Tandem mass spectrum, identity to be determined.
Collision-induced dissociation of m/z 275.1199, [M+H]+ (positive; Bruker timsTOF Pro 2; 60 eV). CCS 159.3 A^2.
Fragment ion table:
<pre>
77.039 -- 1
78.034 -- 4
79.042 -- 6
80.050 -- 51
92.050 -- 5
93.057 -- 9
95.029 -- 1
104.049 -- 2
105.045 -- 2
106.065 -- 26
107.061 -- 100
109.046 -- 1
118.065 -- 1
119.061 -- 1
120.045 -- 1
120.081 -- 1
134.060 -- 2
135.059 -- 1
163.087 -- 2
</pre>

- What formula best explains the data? C15H15FN2O2
- Proposed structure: c1c(F)cccc1OC(C)C(=O)NCc1cccnc1
